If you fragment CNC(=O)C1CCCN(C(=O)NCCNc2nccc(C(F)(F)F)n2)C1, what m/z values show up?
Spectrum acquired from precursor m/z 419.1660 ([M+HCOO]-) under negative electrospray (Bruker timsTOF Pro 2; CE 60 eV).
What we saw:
205.0712 : 0.63 C7H8F3N4-
162.0287 : 0.12 C5H3F3N3-
156.0384 : 0.16 C6H4F2N3-
141.1040 : 1.00 C7H13N2O-
138.0466 : 0.02 C6H5FN3-
72.0457 : 0.17 C3H6NO-
CCS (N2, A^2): 194.0
